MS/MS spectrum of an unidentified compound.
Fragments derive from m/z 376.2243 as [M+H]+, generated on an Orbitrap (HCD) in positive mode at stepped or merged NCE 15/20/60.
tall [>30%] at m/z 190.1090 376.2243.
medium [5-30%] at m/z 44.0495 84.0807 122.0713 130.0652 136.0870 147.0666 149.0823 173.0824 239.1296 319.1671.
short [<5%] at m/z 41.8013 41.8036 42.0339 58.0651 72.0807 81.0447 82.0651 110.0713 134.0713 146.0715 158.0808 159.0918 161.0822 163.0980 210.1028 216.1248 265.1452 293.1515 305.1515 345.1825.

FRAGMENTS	319.1671 C18H19N6+; 190.1090 C9H12N5+; 173.0824 C9H9N4+; 84.0807 C5H10N+; 44.0495 C2H6N+
FORMULA	C21H25N7
CLASS	Diazinanes / Piperazines
GROUPS	tertiary amine; benzene ring; piperazine; pyrazole; pyrimidine
SMILES	Cc1cc(Nc2cc(N3CCN(C)CC3)nc(C=Cc3ccccc3)n2)n[nH]1
